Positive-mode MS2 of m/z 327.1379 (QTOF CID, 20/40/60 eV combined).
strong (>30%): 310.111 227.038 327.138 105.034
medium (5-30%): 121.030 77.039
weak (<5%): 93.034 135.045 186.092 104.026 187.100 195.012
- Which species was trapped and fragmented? [M+H]+
- Which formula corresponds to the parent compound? C15H22N2O4S
- Structure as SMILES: COCCS(=O)(=O)c1ccc(C(=O)N2CCCC(N)C2)cc1
